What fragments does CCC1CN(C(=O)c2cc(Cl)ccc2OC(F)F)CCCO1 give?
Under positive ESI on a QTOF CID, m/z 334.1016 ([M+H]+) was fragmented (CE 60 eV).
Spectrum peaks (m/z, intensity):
74.0168(3) | 99.0000(6) = C5H4Cl+ | 108.9843(25) = C6H2Cl+ | 111.0005(2) | 126.9950(9) = C6H4ClO+ | 128.9906(100) = C6H3ClF+ | 154.9900(41) = C7H4ClO2+ | 156.9967(16) | 204.9876(4) = C8H4ClF2O2+
